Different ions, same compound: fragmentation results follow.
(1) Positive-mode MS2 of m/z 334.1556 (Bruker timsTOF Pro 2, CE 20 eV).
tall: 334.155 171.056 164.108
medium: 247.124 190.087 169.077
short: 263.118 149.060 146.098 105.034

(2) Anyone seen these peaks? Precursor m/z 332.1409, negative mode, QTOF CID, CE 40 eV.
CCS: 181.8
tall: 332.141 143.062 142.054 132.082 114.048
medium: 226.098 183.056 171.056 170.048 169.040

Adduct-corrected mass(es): 333.1483 from 334.1556 as [M+H]+, 333.1482 from 332.1409 as [M-H]-.
Q: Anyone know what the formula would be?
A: C20H19N3O2
Q: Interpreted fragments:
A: from the [M+H]+ precursor, 190.087 C11H12NO2+, 171.056 C10H7N2O+, 164.108 C10H14NO+, 105.034 C7H5O+
Q: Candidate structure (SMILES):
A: O=C(c1c[nH]nc1-c1ccccc1)N1CCOC(c2ccccc2)C1
